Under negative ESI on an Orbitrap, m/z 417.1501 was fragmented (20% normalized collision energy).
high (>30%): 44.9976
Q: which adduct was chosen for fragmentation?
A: [M+HCOO]-
Q: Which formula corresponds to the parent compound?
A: C15H19F3N6O2
Q: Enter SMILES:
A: CC(C)(C)OC(=O)N1CCN(c2ccc3nnc(C(F)(F)F)n3n2)CC1
